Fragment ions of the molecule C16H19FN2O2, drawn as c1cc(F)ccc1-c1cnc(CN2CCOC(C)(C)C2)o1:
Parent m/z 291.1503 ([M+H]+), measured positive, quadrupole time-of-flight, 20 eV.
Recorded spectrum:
115.0994; 0.03 (C6H13NO+)
121.0454; 0.06
128.1075; 0.41 (C7H14NO+)
176.0511; 1.00 (C10H7FNO+)
219.0934; 0.02 (C12H12FN2O+)
291.1503; 0.44 (C16H20FN2O2+)
